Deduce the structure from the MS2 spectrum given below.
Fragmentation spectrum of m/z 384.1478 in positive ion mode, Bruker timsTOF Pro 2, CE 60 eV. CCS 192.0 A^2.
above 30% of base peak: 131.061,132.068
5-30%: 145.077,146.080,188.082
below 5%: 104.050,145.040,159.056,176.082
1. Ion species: [M+H]+
2. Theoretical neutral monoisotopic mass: 383.1401
3. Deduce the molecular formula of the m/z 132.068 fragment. C8H8N2+
4. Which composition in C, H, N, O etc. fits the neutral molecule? C21H22ClN3O2
5. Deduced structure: c1(C2(CNC(=O)c3cccc4ncn(C)c34)CCOCC2)ccc(Cl)cc1
